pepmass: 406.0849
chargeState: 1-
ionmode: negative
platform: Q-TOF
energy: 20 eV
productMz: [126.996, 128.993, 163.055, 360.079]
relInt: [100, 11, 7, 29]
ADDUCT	[M+HCOO]-
FORMULA	C14H20ClN3O4S
SMILES	CS(=O)(=O)N1CCN(C(=O)NCCOc2cccc(Cl)c2)CC1
NAME	N-[2-(3-chlorophenoxy)ethyl]-4-methanesulfonylpiperazine-1-carboxamide
